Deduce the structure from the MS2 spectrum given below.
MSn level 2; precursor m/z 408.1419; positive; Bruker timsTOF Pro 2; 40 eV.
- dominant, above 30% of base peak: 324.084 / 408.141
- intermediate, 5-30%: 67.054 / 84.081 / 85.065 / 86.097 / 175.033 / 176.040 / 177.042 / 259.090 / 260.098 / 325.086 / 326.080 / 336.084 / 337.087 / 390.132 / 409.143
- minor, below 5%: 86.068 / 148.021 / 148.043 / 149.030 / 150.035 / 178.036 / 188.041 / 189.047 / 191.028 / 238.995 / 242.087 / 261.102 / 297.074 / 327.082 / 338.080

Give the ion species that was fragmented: [M+H]+. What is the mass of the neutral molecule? 407.1337. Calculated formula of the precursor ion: C19H26N3O3S2+. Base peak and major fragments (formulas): 336.084 C15H18N3O2S2+, 326.080 C17H16N3S2+, 324.084 C14H18N3O2S2+, 260.098 C14H16N2OS+, 176.040 C9H8N2S+, 175.033 C9H7N2S+, 85.065 C5H9O+, 84.081 C5H10N+. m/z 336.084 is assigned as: C15H18N3O2S2+. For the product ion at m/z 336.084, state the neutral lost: C4H8O. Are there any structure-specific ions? 84.081 = tetrahydropyridinium (piperidine type). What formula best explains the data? C19H25N3O3S2. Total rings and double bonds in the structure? 9. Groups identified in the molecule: aniline nitrogen; sulfonamide; benzene ring; piperidine; thiazole. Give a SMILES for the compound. O=S(=O)(c1ccc(-c2csc(NCC3CCCO3)n2)cc1)N1CCCCC1. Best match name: N-[(oxolan-2-yl)methyl]-4-[4-(piperidine-1-sulfonyl)phenyl]-1,3-thiazol-2-amine.
